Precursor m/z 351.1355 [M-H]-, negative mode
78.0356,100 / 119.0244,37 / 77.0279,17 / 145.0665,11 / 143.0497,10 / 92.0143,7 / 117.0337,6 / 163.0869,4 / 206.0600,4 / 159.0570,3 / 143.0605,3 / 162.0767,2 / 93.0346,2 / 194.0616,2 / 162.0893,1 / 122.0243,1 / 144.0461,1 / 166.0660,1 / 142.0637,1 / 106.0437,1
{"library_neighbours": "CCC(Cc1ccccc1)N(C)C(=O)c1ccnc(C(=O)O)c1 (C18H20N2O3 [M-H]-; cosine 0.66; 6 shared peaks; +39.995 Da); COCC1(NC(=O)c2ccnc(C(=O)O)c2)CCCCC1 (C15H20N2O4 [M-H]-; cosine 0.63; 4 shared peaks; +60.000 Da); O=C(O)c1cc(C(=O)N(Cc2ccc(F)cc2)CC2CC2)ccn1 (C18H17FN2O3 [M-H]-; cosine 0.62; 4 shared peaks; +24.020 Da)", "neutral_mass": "352.1423", "formula": "C20H20N2O4", "fragments": "119.0244 C6H3N2O-, 78.0356 C5H4N-, 77.0279 C5H3N-", "rdbe": "12", "smiles": "CCCN(C(=O)c1cc(C(=O)O)ccn1)C(C)c1cc2ccccc2o1", "instrument": "Bruker timsTOF Pro 2", "collision_energy": "60 eV", "ccs": "190.9"}
